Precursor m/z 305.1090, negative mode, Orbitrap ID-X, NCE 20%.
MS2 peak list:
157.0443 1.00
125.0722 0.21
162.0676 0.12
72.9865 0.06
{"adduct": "[M-H]-", "neutral_mass": "306.1150", "candidate_formulas": "C9H21F3N4S2 (+1.0 ppm), C22H14N2 (+1.9 ppm), C15H24Cl2O2 (+3.1 ppm), C14H18N4O2S (+4.0 ppm); 21 CHNOPSFCl formulas within 5 ppm", "formula": "C14H18N4O2S", "fragments": "162.0676 C8H8N3O-, 157.0443 C6H9N2OS-, 72.9865 CHN2S-", "smiles": "Cc1cc(C)n(NC(=S)NC(=O)CC(C)C)c(=O)c1C#N", "name": "N-(3-cyano-4,6-dimethyl-2-oxo-1(2H)-pyridinyl)-N'-(3-methylbutanoyl)thiourea"}
